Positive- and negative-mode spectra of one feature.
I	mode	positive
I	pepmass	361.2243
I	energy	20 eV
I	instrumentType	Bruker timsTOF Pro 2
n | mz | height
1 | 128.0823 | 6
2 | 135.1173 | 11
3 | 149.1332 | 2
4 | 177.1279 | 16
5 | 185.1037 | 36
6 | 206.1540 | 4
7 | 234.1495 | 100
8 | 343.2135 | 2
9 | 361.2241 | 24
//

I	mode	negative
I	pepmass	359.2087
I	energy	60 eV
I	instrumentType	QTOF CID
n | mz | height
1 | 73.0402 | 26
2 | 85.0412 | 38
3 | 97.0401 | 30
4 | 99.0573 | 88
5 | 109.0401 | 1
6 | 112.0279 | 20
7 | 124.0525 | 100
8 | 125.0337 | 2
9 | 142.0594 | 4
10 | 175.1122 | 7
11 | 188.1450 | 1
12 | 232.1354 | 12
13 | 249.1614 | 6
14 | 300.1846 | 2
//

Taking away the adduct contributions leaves 360.2170 from 361.2243 as [M+H]+, 360.2160 from 359.2087 as [M-H]-.
formula: C19H28N4O3
fragments: from the [M+H]+ precursor, 234.1495 C14H20NO2+, 185.1037 C7H13N4O2+, 177.1279 C12H17O+, 135.1173 C10H15+, 128.0823 C5H10N3O+
smiles: Cc1noc(C(C)NC(=O)CNC(=O)CC23CC4CC(CC(C4)C2)C3)n1
name: 2-[2-(adamantan-1-yl)acetamido]-N-[1-(3-methyl-1,2,4-oxadiazol-5-yl)ethyl]acetamide
